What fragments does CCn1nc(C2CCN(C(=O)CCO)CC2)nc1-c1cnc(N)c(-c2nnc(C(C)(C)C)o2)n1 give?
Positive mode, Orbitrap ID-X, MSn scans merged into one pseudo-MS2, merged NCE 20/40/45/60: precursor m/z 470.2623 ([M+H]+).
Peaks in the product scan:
MZ 258.1099 int 42, MZ 270.1101 int 38 annotation C12H12N7O+, MZ 313.1524 int 25 annotation C14H17N8O+, MZ 315.1681 int 21 annotation C14H19N8O+, MZ 396.2258 int 27 annotation C19H26N9O+, MZ 398.2422 int 90 annotation C19H28N9O+, MZ 452.2525 int 23 annotation C22H30N9O2+, MZ 470.2625 int 100 annotation C22H32N9O3+
